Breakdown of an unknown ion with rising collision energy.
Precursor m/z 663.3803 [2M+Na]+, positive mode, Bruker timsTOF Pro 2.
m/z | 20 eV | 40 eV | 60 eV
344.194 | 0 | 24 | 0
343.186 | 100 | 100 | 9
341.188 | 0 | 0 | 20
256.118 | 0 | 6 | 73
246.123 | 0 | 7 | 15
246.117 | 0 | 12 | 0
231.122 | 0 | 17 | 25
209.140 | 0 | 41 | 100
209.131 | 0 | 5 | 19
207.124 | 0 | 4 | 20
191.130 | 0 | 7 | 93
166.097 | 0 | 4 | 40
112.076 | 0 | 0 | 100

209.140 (C10H17N4O+) becomes the base peak at high energy, while 343.186 (C15H24N6NaO2+) holds that role at low energy.
- Proposed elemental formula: C15H24N6O2
- Resolved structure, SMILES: CC(C)c1nc(CN2CCCC(O)(Cc3nncn3C)C2)no1
